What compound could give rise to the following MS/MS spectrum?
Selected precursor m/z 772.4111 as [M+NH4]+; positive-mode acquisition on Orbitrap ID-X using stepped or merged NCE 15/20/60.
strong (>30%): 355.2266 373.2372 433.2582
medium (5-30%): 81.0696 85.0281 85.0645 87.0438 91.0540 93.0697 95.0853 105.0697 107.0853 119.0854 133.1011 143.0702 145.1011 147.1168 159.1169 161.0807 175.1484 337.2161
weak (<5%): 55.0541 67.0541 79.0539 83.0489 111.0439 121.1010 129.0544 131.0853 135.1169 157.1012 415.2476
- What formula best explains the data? C38H58O15
- Likely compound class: Steroid lactones
- What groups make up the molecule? ester; lactone; alcohol; methoxy; steroid-type tetracycle
- Assigned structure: COC1C(O)C(C)OC(OC2C(CO)OC(OC3CC4CCC5C(CCC6(C)C(C7=CC(=O)OC7)CCC56O)C4(C)C(OC(C)=O)C3)C(O)C2O)C1O
